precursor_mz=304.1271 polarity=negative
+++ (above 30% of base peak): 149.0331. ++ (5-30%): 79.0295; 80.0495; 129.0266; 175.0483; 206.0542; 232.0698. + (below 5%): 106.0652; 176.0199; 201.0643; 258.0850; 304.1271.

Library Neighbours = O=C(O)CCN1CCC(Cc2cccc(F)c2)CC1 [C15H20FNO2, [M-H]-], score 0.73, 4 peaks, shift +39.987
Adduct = [M-H]-
Formula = C13H18F3N3O2
Groups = amide, pyrazole, trifluoromethyl
Smiles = CCOC1CC(N(C)C(=O)c2[nH]nc(C(F)(F)F)c2C)C1
Instrument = Bruker timsTOF Pro 2
Collision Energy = 40 eV
Ccs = 183.3
